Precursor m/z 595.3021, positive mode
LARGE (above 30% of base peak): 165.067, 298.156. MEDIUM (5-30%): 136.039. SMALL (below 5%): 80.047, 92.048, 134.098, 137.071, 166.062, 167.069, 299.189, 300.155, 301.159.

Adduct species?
[2M+H]+
Which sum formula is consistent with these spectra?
C17H19N3O2
Main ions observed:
298.156 C17H20N3O2+, 165.067 C8H9N2O2+, 136.039 C7H6NO2+
Compound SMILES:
Cc1nn(C)c(=O)c(C(=O)N2CC(C)c3ccccc32)c1C
Instrument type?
Bruker timsTOF Pro 2
Which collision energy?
stepped 20/40/60 eV
Collision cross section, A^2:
234.6
